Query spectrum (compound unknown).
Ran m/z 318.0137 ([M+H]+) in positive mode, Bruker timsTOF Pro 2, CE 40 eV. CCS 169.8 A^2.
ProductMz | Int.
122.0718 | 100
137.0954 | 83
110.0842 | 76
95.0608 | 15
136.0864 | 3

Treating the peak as [M+H]+ leaves a neutral of 318.0137 - 1.0073 = 317.0064 Da.
Mass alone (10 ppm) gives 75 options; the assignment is C11H12ClN3O2S2, error +1.5 ppm, RDBE 7.
Fragment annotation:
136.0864 C7H10N3+, loss of C4H3ClO2S2
122.0718 C6H8N3+, loss of C5H5ClO2S2
95.0608 C5H7N2+, loss of C6H6ClNO2S2
Fragment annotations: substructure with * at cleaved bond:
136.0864 *Nc1ccc(N(C)C)nc1
95.0608 *Nc1ccc(*)nc1
Conclusion: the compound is CN(C)c1ccc(NS(=O)(=O)c2ccc(Cl)s2)cn1, formula C11H12ClN3O2S2.
